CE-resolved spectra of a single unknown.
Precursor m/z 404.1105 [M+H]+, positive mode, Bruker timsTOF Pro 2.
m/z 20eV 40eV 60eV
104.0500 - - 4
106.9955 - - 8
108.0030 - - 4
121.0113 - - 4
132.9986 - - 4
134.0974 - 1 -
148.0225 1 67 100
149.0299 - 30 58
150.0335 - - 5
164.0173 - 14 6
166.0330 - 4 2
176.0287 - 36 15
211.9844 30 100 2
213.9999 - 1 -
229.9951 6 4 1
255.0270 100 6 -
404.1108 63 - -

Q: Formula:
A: C19H21N3O3S2
Q: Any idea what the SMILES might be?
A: Cc1ccc(C)c(NC(=O)CN(C)S(=O)(=O)c2ccc3nc(C)sc3c2)c1
